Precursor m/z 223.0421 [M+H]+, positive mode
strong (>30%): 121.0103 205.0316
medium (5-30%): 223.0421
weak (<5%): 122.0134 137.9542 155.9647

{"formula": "C11H10O3S", "fragments": "205.0316 C11H9O2S+; 121.0103 C7H5S+", "groups": "carboxylic acid; thioether; benzene ring", "smiles": "c1ccccc1C1=C(C(=O)O)OCCS1", "instrument": "Orbitrap ID-X", "collision_energy": "20% (normalized)"}
